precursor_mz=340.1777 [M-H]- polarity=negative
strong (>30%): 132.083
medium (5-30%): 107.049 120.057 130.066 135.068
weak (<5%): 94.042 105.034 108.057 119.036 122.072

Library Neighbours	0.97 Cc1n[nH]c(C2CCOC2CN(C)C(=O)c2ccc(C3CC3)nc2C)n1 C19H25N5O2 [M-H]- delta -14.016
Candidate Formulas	C18H23N5O2 (-0.6 ppm), C18H31NOS2 (+0.8 ppm), C14H31NO6S (-6.5 ppm); 29 CHNOPSFCl formulas within 10 ppm
Formula	C18H23N5O2
Fragments	132.083 C9H10N-, 130.066 C9H8N-, 120.057 C6H6N3-
Smiles	c1(C(=O)N(C)CC2OCCC2c2ncn[nH]2)ccc(C2CC2)nc1C
Name	6-cyclopropyl-N,2-dimethyl-N-{[(2S,3S)-3-(1H-1,2,4-triazol-5-yl)oxolan-2-yl]methyl}pyridine-3-carboxamide
Instrument	Bruker timsTOF Pro 2
Collision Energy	60 eV
Ccs	184.1
